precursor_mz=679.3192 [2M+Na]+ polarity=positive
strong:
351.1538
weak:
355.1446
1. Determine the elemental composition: C16H20N6O2
2. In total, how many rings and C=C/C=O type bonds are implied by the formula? 10
3. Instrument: Bruker timsTOF Pro 2
4. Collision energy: 20 eV
5. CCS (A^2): 242.2
